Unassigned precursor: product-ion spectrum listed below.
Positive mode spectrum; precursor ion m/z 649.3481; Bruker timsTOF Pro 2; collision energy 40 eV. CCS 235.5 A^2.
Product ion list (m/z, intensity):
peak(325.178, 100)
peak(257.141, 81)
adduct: [2M+H]+
formula: C17H20N6O
groups: amide; nitrile; pyridine; piperidine; imidazole
smiles: N#Cc1ccc(N2CCC(C(=O)NCCn3ccnc3)CC2)nc1
